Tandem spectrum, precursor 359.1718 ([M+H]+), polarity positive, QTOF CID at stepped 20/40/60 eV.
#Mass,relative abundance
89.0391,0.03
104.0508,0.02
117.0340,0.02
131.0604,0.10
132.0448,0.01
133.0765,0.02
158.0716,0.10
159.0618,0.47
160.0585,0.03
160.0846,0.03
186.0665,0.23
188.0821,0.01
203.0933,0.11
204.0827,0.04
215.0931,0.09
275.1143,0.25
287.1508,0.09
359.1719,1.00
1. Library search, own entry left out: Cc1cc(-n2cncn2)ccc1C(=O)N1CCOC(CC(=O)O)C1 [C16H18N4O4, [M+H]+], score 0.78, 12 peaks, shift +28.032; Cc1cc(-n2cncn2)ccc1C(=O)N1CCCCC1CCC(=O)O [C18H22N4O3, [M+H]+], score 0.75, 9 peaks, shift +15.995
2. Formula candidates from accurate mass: C18H22N4O4 (+1.2 ppm), C11H27FN6O2S2 (+6.8 ppm), C14H28ClFN2O5 (-7.1 ppm); 67 CHNOPSFCl formulas within 10 ppm
3. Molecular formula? C18H22N4O4
4. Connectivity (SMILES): Cc1cc(-n2cncn2)ccc1C(=O)N(CCC(=O)O)C1CCOCC1
